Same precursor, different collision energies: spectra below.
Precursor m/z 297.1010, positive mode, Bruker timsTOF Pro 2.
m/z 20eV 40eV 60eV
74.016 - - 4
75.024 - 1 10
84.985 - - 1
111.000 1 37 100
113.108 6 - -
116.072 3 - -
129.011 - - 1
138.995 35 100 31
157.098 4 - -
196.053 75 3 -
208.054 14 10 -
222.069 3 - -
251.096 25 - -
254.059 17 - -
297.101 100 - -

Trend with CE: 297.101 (C14H18ClN2O3+) dominant early, 111.000 (C6H4Cl+) dominant late.
{"adduct": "[M+H]+", "fragments": "254.059 C12H13ClNO3+; 251.096 C13H16ClN2O+; 208.054 C11H11ClNO+; 196.053 C10H11ClNO+; 138.995 C7H4ClO+; 111.000 C6H4Cl+", "formula": "C14H17ClN2O3", "smiles": "O=C(O)CN1CCCN(C(=O)c2cccc(Cl)c2)CC1", "name": "2-[4-(3-chlorobenzoyl)-1,4-diazepan-1-yl]acetic acid"}
